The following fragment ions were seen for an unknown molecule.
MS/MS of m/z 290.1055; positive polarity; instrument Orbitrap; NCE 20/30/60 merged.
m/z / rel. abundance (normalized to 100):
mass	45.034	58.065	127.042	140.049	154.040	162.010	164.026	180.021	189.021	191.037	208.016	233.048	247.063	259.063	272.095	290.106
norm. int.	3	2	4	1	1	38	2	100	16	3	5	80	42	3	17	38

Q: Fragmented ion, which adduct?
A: [M+H]+
Q: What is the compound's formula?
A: C15H16ClN3O
Q: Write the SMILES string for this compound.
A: C(=O)(c1cc(Cl)c2ccccc2n1)N1CCN(C)CC1
